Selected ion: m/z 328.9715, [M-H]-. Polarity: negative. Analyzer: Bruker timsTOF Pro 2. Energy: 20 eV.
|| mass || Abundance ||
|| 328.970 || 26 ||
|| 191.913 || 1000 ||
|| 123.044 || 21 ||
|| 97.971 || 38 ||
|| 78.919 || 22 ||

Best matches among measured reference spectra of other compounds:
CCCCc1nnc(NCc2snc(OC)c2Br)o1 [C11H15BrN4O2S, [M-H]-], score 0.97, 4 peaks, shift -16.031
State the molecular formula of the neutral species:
C10H11BrN4O2S
Neutral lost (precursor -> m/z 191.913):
C6H7N3O
Best-matching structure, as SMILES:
COc1nsc(CNc2nnc(C3CC3)o2)c1Br
Common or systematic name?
N-[(4-bromo-3-methoxy-1,2-thiazol-5-yl)methyl]-5-cyclopropyl-1,3,4-oxadiazol-2-amine
